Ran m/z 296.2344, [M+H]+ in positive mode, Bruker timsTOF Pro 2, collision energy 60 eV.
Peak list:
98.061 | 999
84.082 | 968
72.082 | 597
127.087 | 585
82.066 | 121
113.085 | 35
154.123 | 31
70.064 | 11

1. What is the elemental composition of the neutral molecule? C16H29N3O2
2. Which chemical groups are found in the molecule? amide; urea; piperidine; pyrrolidine
3. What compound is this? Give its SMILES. CCC(CC)C(=O)N1CCC(NC(=O)N2CCCC2)CC1
